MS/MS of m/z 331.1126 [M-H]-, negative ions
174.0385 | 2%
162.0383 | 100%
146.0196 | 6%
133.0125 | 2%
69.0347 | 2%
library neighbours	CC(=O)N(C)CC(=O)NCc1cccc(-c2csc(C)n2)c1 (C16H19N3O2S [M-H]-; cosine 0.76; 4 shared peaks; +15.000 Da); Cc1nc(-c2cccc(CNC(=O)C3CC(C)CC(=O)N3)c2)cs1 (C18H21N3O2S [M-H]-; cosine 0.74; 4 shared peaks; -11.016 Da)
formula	C17H20N2O3S
fragments	162.0383 C9H8NS-
smiles	Cc1nc(-c2cccc(CNC(=O)C3(O)CCOCC3)c2)cs1
name	4-hydroxy-N-{[3-(2-methyl-1,3-thiazol-4-yl)phenyl]methyl}oxane-4-carboxamide
instrument	Bruker timsTOF Pro 2
collision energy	40 eV
ccs	186.6
